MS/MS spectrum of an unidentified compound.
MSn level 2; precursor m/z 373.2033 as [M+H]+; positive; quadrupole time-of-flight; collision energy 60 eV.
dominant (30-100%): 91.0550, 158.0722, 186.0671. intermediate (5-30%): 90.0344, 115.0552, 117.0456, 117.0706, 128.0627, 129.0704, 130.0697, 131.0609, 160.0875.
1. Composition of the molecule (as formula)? C23H24N4O
2. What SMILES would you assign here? c1(-c2n[nH]c(C)n2)ccc(C(=O)N2C3CCC2CC(c2ccccc2)C3)cc1
3. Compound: (1R,3R,5S)-8-[4-(5-methyl-4H-1,2,4-triazol-3-yl)benzoyl]-3-phenyl-8-azabicyclo[3.2.1]octane
